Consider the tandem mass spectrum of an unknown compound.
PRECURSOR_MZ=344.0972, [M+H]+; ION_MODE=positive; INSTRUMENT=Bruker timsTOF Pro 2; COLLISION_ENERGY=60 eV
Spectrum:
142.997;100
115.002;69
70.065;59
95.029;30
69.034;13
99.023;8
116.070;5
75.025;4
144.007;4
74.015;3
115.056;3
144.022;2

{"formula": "C15H18FNO5S", "smiles": "CC(CC(=O)N1CCCC1C(=O)O)S(=O)(=O)c1ccc(F)cc1"}
